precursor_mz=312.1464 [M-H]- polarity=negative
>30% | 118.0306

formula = C16H19N5O2
fragments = 118.0306 C7H4NO-
smiles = Cc1n[nH]c(C2CN(CCOc3cccc(C#N)c3)CCO2)n1
instrument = Bruker timsTOF Pro 2
collision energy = 20/40/60 eV combined
ccs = 173.9
